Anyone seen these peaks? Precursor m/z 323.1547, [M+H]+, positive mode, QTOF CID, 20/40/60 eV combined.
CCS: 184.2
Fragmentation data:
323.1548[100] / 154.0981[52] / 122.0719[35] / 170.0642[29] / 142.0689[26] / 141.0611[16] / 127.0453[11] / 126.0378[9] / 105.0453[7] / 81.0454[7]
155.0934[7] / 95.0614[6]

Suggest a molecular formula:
C15H22N4O2S
What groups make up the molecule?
alcohol; methoxy; aniline nitrogen; thiazole; pyrimidine
Give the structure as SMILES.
n1c(C(CO)Nc2cc(C)nc(COC)n2)csc1C(C)C
